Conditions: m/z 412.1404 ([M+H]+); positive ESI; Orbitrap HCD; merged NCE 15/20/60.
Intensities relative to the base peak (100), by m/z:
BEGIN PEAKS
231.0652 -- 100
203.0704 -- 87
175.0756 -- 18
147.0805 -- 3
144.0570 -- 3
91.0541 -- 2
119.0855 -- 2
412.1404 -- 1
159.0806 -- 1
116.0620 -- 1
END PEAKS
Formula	C22H21NO7
Class	Carboxylic acids and derivatives / Amino acids, peptides, and analogues
Name	EiM07-29502
Smiles	Cc1cc(O)c2c(C)c(CC(=O)NC(Cc3ccc(O)cc3)C(=O)O)c(=O)oc2c1
